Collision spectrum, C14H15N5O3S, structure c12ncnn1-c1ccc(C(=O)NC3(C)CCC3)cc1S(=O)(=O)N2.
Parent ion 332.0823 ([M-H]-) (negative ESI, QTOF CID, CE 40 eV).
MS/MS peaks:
Masse 156.0442 Int. 36
Masse 157.0515 Int. 29
Masse 186.0922 Int. 4
Masse 197.0827 Int. 5
Masse 201.0667 Int. 4
Masse 213.1035 Int. 4
Masse 216.0780 Int. 11
Masse 240.0895 Int. 100
Masse 244.1090 Int. 16
Masse 268.1197 Int. 9
Masse 304.0506 Int. 15
Masse 332.0826 Int. 5
